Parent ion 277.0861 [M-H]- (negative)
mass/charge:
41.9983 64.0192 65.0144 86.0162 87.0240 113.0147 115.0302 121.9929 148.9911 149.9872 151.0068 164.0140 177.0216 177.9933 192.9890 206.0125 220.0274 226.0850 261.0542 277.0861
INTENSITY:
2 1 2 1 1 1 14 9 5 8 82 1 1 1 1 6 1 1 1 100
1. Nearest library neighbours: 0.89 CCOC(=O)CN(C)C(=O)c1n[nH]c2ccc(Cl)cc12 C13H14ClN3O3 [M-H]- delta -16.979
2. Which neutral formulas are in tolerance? C13H15ClN4O (-0.2 ppm), C11H11FN6O2 (+2.2 ppm), C7H16F2N2O7 (+2.9 ppm), C9H16FN4O3P (-3.7 ppm); 18 CHNOPSFCl formulas within 5 ppm
3. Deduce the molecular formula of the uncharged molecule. C13H15ClN4O
4. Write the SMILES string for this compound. CN1CCN(C(=O)c2n[nH]c3ccc(Cl)cc23)CC1
5. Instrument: Orbitrap ID-X, MSn scans merged into one pseudo-MS2
6. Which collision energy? stepped or merged NCE 20/40/60
